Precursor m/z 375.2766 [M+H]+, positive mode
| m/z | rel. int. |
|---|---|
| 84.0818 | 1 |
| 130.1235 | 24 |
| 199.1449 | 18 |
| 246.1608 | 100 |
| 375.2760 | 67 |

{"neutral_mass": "374.2682", "candidate_formulas": "C18H35FN4O3 (0.0 ppm), C21H34N4O2 (+3.1 ppm), C19H33F3N4 (+9.6 ppm), C13H33F3N8O (-9.7 ppm); 17 CHNOPSFCl formulas within 10 ppm", "formula": "C21H34N4O2", "fragments": "246.1608 C14H20N3O+; 199.1449 C10H19N2O2+; 130.1235 C7H16NO+", "name": "4-ethoxy-N-{2-[4-(3-methylphenyl)piperazin-1-yl]ethyl}piperidine-1-carboxamide", "smiles": "CCOC1CCN(C(=O)NCCN2CCN(c3cccc(C)c3)CC2)CC1", "instrument": "Bruker timsTOF Pro 2", "collision_energy": "20 eV", "ccs": "205.6"}
